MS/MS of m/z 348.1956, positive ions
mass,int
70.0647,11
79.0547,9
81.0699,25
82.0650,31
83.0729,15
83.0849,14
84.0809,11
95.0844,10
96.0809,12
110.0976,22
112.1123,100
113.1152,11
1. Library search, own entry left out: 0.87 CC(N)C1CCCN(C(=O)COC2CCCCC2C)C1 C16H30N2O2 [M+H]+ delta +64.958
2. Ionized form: [M+H]+
3. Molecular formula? C15H29N3O4S
4. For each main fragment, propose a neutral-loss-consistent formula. 112.1123 C7H14N+; 82.0650 C5H8N+; 81.0699 C6H9+
5. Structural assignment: CCC1CN(S(C)(=O)=O)CCC1NC(=O)NC1CCC(O)CC1
6. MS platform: Bruker timsTOF Pro 2
7. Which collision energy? 60 eV
8. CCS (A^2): 181.1
